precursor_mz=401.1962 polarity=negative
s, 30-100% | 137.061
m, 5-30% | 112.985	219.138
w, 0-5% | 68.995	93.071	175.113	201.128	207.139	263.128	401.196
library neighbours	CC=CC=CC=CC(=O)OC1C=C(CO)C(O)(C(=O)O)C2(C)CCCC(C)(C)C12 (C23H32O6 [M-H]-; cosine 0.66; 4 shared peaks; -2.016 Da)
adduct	[M-H]-
formula	C23H30O6
np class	Terpenoids / Sesquiterpenoids
smiles	CC=CC=CC=CC(=O)OC1C=C(C=O)C(O)(C(=O)O)C2(C)CCCC(C)(C)C12
name	Ustusoic acid B
reported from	Aspergillus ustus
instrument	Orbitrap ID-X
collision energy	NCE 20/30/60 merged
